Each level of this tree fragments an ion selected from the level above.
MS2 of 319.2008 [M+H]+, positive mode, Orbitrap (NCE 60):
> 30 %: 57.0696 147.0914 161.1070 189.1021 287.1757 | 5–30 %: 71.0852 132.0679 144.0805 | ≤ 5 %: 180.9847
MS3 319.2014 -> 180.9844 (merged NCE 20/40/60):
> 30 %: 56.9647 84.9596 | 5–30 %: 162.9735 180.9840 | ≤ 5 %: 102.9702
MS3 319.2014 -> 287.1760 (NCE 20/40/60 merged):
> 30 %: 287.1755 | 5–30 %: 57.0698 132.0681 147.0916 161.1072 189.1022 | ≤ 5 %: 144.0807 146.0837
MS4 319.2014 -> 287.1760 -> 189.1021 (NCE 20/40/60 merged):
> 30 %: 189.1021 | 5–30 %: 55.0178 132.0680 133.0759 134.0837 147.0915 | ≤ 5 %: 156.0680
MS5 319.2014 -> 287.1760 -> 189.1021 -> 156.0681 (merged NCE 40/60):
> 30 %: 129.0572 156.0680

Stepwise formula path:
C18H27N2O3+ -(CH4O)-> C17H23N2O2+ -(C6H10O)-> C11H13N2O+ -(CH5O)-> C10H8N2+
FORMULA	C18H26N2O3
NAME	N-[1-(2-METHOXYETHYL)-2-OXO-1,2,3,4-TETRAHYDROQUINOLIN-6-YL]-3,3-DIMETHYLBUTANAMIDE
SMILES	COCCN1C(=O)CCc2cc(NC(=O)CC(C)(C)C)ccc21
